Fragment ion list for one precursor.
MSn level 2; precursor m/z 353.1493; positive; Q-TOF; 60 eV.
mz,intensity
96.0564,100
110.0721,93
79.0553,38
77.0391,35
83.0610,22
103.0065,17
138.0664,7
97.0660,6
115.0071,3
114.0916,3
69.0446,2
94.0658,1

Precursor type [M+H]+; M(neutral) = 353.1493 - 1.0073 = 352.1420 Da.
Neutral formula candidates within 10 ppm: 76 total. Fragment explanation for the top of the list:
C10H18F2N8O4 +0.3 ppm, 100%
C20H20N2O4 -0.8 ppm, 100%
C15H21ClN6O2 +1.6 ppm, 100%
Peak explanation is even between C15H21ClN6O2 and C20H20N2O4. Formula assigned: C15H21ClN6O2 (+1.6 ppm, RDBE 8).
How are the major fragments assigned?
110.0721 C5H8N3+, loss of C10H14ClN3O2
96.0564 C4H6N3+, loss of C11H16ClN3O2
83.0610 C4H7N2+, loss of C11H15ClN4O2
79.0553 C6H7+, loss of C9H15ClN6O2
77.0391 C6H5+, loss of C9H17ClN6O2
Bond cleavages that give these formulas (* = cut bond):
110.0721 *CCc1cnn(C)n1
96.0564 *Cc1cnn(C)n1
83.0610 *Cn1cc(*)cn1
Formula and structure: C15H21ClN6O2; Cn1ncc(CCC(=O)NC2CC(Cn3cc(Cl)cn3)CC2O)n1
